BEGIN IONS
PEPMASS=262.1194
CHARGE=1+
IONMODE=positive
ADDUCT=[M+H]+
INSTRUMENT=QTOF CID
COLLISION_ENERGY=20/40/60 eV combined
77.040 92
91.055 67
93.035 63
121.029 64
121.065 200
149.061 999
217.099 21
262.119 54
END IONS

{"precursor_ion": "C13H16N3O3+", "formula": "C13H15N3O3", "groups": "amide, benzene ring", "smiles": "CCOc1cccc(C(=O)Nc2nonc2CC)c1"}
